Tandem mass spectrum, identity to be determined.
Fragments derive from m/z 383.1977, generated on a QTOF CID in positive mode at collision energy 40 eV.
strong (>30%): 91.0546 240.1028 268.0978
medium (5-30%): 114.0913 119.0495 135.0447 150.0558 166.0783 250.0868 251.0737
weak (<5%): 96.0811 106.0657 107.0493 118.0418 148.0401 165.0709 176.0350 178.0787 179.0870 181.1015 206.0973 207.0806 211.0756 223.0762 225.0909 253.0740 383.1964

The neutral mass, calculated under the [M+H]+ assumption, is 383.1977 - 1.0073 = 382.1904 Da.
How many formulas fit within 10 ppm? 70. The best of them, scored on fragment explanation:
C15H26N8O2S +1.3 ppm, 80%
C22H26N2O4 +3.1 ppm, 96%
C12H24F2N8O4 +4.1 ppm, 78%
Fragment-based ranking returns C22H26N2O4; error = +3.1 ppm, RDBE = 11.
Top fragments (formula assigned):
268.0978 C16H14NO3+, loss of C6H13NO
250.0868 C16H12NO2+, loss of C6H15NO2
240.1028 C15H14NO2+, loss of C7H13NO2
150.0558 C8H8NO2+, loss of C14H19NO2
135.0447 C8H7O2+, loss of C14H20N2O2
119.0495 C8H7O+, loss of C14H20N2O3
91.0546 C7H7+, loss of C15H20N2O4; benzyl/tropylium
Fragment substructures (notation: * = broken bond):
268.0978 *Cc1ccc(C(=O)NCc2ccc(C(=O)O)cc2)cc1
250.0868 *Cc1ccc(C(=O)NCc2ccc(C(*)=O)cc2)cc1
240.1028 *C(=O)c1ccc(CNC(=O)c2ccc(*)cc2)cc1
150.0558 *NCc1ccc(C(=O)O)cc1
The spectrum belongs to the C22H26N2O4 compound CC1CN(Cc2ccc(C(=O)NCc3ccc(C(=O)O)cc3)cc2)CC(C)O1.
